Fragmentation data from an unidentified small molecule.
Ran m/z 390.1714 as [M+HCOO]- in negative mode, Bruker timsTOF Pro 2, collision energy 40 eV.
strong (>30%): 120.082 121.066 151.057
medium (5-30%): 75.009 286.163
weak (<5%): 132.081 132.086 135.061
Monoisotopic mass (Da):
345.1740
State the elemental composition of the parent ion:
C21H25FNO5-
What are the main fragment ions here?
286.163 C18H21FNO-, 151.057 C9H8FO-, 135.061 C9H8F-, 121.066 C8H9O-, 120.082 C8H10N-
Peak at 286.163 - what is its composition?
C18H21FNO-
What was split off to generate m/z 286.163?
C3H4O4
Molecular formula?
C20H24FNO3
Rings/DBs:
9
Substructures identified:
amide, alcohol, benzene ring, aryl fluoride
Putative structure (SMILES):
C(O)C(CNC(=O)COc1cc(C)cc(C)c1)Cc1ccc(F)cc1
